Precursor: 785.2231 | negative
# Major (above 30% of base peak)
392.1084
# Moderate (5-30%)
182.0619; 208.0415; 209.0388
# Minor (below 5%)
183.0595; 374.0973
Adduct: [2M-H]-
Formula: C18H20FN3O4S
Fragments: 392.1084 C18H19FN3O4S-, 209.0388 C9H9N2O2S-, 208.0415 C10H7FNO3-, 182.0619 C9H9FNO2-
Rdbe: 10
Smiles: CC(C)C(=O)Nc1nc(CC(=O)NC(Cc2ccc(F)cc2)C(=O)O)cs1
Instrument: Bruker timsTOF Pro 2
Collision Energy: 40 eV
Ccs: 275.1
